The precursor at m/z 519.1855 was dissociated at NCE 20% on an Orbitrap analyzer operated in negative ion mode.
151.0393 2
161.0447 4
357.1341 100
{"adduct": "[M-H]-", "candidate_formulas": "C26H31F2N2O5P (-2.1 ppm), C26H32O11 (-3.2 ppm), C28H30Cl2N6 (+3.6 ppm), C21H32N2O13 (+4.5 ppm), C19H32N6O9S (-4.6 ppm); 215 CHNOPSFCl formulas within 5 ppm", "formula": "C26H32O11", "fragments": "357.1341 C20H21O6-; 161.0447 C6H9O5-", "neutral_losses": "C6H10O5 (an anhydrohexose) to 357.1341", "class": "Lignan glycosides", "np_class": "Shikimates and Phenylpropanoids / Lignans", "smiles": "COc1cc(C2OCC3C(c4ccc(OC5OC(CO)C(O)C(O)C5O)c(OC)c4)OCC23)ccc1O", "name": "Epipinoresinol-4'-O-|A-D-glucoside", "reported_from": "Cistanche tubulosa, Cistanche phelypaea, among others"}
